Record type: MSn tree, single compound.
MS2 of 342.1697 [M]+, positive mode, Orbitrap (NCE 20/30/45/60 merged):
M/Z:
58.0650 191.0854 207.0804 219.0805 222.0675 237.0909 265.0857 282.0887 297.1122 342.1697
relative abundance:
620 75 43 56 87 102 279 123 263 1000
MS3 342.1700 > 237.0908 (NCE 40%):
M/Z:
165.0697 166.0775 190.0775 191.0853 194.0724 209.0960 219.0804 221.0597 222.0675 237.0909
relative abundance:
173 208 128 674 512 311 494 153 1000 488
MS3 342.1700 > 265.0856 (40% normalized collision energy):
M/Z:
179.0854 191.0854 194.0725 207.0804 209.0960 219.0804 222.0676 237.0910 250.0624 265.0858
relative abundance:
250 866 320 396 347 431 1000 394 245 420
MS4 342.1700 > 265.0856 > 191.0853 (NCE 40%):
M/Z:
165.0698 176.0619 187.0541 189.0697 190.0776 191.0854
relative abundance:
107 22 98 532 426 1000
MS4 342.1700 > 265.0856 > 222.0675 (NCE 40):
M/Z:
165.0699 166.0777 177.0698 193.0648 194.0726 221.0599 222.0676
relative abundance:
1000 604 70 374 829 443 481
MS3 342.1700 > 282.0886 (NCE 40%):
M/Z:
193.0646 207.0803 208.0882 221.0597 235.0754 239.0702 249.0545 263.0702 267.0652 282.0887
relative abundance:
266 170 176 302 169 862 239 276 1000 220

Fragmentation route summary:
C20H24NO4+ -(C4H11NO2)-> C16H13O2+
C20H24NO4+ -(C3H11NO)-> C17H13O3+ -(C2H3O)-> C15H10O2+
C20H24NO4+ -(C3H10N)-> C17H14O4+
Question: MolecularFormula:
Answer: C20H24NO4+
Question: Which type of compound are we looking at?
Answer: Alkaloids and derivatives / Aporphines
Question: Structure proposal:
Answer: COc1ccc2c(c1O)-c1c(O)c(OC)cc3c1C(C2)[N+](C)(C)CC3
Question: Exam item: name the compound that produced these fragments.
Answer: Magnoflorine
Question: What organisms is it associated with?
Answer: Thalictrum minus, Phellodendron amurense, Zanthoxylum nitidum, Thalictrum simplex, among others
